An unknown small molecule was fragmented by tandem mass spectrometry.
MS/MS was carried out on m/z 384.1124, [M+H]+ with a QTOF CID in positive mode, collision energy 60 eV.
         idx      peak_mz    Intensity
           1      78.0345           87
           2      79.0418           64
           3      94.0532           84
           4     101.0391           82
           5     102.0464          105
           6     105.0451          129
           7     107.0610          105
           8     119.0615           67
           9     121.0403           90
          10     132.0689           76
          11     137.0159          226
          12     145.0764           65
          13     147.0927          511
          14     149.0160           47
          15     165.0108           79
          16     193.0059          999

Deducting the [M+H]+ adduct from the precursor gives 384.1124 - 1.0073 = 383.1051 Da.
Accurate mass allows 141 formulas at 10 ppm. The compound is C20H18ClN3O3 (+3.8 ppm, 13 rings plus double bonds).
Can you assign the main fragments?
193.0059 C10H6ClO2+, loss of C10H13N3O
137.0159 C8H6Cl+, loss of C12H13N3O3
107.0610 C6H7N2+, loss of C14H12ClNO3
105.0451 C6H5N2+, loss of C14H14ClNO3
102.0464 C8H6+, loss of C12H13ClN3O3
Substructures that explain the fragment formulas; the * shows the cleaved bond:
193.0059 *C(=O)c1oc2c(Cl)cccc2c1C
107.0610 *CN(*)c1cccnc1
105.0451 *CN(*)c1cccnc1
The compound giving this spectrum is 7-chloro-3-methyl-N-[2-oxo-1-(pyridin-3-yl)piperidin-3-yl]-1-benzofuran-2-carboxamide, C20H18ClN3O3, SMILES Cc1c(C(=O)NC2CCCN(c3cccnc3)C2=O)oc2c(Cl)cccc12.
